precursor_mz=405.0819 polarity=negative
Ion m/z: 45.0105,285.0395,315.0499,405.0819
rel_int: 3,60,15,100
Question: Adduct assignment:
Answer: [M-H]-
Question: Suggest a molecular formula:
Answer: C19H18O10
Question: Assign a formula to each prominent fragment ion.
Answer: 315.0499 C16H11O7-; 285.0395 C15H9O6-
Question: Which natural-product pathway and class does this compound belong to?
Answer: Shikimates and Phenylpropanoids > Xanthones > Plant xanthones
Question: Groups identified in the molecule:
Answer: phenol; alcohol; benzene ring
Question: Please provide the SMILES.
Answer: O=c1c2cc(O)ccc2oc2cc(O)c(C3OC(CO)C(O)C(O)C3O)c(O)c12
Question: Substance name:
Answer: Neolancerin
Question: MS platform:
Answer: Orbitrap ID-X
Question: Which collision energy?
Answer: NCE 20
